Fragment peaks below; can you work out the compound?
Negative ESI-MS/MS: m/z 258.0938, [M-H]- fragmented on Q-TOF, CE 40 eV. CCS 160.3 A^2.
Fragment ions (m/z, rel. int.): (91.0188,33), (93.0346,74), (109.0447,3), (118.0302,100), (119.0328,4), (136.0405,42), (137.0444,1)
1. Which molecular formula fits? C15H14FNO2
2. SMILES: O=C(NCCc1ccc(F)cc1)c1ccccc1O
